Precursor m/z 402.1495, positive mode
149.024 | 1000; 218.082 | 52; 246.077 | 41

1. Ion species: [M+H]+
2. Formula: C20H23N3O4S
3. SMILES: CC(C)(C)c1csc(NC(=O)C2CCCN2C(=O)c2ccc3c(c2)OCO3)n1
4. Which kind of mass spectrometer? Bruker timsTOF Pro 2
5. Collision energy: 40 eV
6. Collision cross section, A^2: 201.3
